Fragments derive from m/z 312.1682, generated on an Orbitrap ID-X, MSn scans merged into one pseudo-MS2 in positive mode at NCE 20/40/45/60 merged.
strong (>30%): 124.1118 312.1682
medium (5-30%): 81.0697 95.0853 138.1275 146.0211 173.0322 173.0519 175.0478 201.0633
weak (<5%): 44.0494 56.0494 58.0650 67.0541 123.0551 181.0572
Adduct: [M+H]+
Neutral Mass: 311.1609
Formula: C16H20F3N3
Fragments: 201.0633 C9H8F3N2+, 175.0478 C7H6F3N2+, 173.0322 C7H4F3N2+, 138.1275 C9H16N+, 124.1118 C8H14N+
Groups: tertiary amine, pyridine, pyrrolidine, trifluoromethyl
Smiles: FC(F)(F)c1cc(N2CC(N3CC4CCCC4C3)C2)ccn1
